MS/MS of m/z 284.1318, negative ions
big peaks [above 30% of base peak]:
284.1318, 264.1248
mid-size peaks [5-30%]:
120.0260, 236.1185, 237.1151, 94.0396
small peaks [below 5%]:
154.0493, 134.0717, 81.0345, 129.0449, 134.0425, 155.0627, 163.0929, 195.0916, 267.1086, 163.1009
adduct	[M-H]-
formula	C15H16FN5
groups	tertiary amine, nitrile, benzene ring, piperidine, aryl fluoride
smiles	N#Cc1ccc(F)cc1CN1CCCCC1c1nc[nH]n1
instrument	Bruker timsTOF Pro 2
collision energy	stepped 20/40/60 eV
ccs	176.7
